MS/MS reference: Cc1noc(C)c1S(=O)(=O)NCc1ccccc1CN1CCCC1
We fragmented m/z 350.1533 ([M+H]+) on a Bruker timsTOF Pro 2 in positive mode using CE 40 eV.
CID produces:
(105.0702 44) (117.9961 19) (118.0655 100) (120.0811 7) (158.0970 14) (160.0070 24) (174.1286 8) (195.0688 7)
Collision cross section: 176.7
